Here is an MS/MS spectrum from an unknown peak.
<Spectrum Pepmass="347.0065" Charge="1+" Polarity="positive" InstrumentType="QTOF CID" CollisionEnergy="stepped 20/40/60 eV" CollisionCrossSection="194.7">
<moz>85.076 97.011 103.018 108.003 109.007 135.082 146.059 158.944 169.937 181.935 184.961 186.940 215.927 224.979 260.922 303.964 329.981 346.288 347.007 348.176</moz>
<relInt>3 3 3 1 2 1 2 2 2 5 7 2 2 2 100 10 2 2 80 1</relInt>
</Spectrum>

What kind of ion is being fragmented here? [M+H]+. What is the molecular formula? C12H15BrN2O3S. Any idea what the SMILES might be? CS(=O)(=O)c1cc(C(=O)N2CCNCC2)ccc1Br.
